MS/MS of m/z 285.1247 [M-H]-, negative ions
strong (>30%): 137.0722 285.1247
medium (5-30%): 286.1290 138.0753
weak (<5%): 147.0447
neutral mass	286.1317
candidate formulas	C16H18N2O3 (+0.8 ppm), C11H21F3N2OS (-2.4 ppm), C8H22N4O5S (+3.1 ppm), C11H19ClN6O (+3.8 ppm), C14H17F3N2O (+9.4 ppm); 31 CHNOPSFCl formulas within 10 ppm
formula	C16H18N2O3
fragments	137.0722 C7H9N2O-
smiles	Cc1ccc(C(=O)NC(CC(=O)O)c2ccccc2)n1C
instrument	Bruker timsTOF Pro 2
collision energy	20/40/60 eV combined
ccs	175.6
